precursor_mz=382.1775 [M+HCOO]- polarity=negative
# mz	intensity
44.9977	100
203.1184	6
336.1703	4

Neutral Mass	337.1790
Candidate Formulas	C12H25ClFN7O (-0.1 ppm), C20H23N3O2 (+0.8 ppm), C19H28ClNO2 (-4.6 ppm); 16 CHNOPSFCl formulas within 5 ppm
Formula	C20H23N3O2
Fragments	336.1703 C20H22N3O2-; 203.1184 C12H15N2O-
Smiles	c1(N2CC(CNC(=O)NCc3ccccc3)CC2=O)ccc(C)cc1
Instrument	Orbitrap ID-X
Collision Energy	NCE 20
